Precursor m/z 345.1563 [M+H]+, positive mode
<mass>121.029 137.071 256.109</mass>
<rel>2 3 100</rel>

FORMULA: C17H20N4O4
PRECURSOR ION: C17H21N4O4+
FRAGMENTS: 256.109 C14H14N3O2+; 137.071 C7H9N2O+
RDBE: 10
SMILES: C(C)(NC(=O)c1ccc(NC(=O)c2cc(C)nn2CC)cc1)C(=O)O
INSTRUMENT: Bruker timsTOF Pro 2
COLLISION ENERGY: 20 eV
CCS: 196.8
